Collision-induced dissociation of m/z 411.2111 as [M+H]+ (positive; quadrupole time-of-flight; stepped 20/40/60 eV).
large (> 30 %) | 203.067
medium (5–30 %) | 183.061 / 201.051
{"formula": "C22H24F2N6", "fragments": "203.067 C13H9F2+, 201.051 C13H7F2+, 183.061 C13H8F+", "rdbe": "13", "smiles": "Fc1ccc(C(c2ccc(F)cc2)N2CCN(Cc3nnnn3C3CC3)CC2)cc1"}
